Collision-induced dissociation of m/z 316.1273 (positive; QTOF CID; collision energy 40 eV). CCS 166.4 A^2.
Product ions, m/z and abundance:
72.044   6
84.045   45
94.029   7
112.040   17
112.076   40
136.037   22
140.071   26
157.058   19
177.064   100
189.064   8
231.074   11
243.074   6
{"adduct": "[M+H]+", "neutral_mass": "315.1195", "precursor_ion": "C14H17F3N3O2+", "formula": "C14H16F3N3O2", "smiles": "CCN1CC(C(=O)N(CC(F)(F)F)c2ccccn2)CC1=O"}
